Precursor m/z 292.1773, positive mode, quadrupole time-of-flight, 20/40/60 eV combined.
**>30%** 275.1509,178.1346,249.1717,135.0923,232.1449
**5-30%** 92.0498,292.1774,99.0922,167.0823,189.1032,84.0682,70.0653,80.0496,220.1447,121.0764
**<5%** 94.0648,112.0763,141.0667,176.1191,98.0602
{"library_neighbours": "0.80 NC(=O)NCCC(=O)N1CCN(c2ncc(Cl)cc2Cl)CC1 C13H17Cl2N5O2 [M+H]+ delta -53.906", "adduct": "[M+H]+", "neutral_mass": "291.1695", "formula": "C14H21N5O2", "fragments": "275.1509 C14H19N4O2+, 249.1717 C13H21N4O+, 232.1449 C13H18N3O+, 178.1346 C10H16N3+, 167.0823 C8H11N2O2+, 135.0923 C8H11N2+, 99.0922 C5H11N2+, 92.0498 C6H6N+", "neutral_losses": "H3N (ammonia) to 275.1509; CHNO (isocyanic acid) to 249.1717", "name": "(3-oxo-3-{4-[(pyridin-2-yl)methyl]piperazin-1-yl}propyl)urea", "smiles": "NC(=O)NCCC(=O)N1CCN(Cc2ccccn2)CC1"}
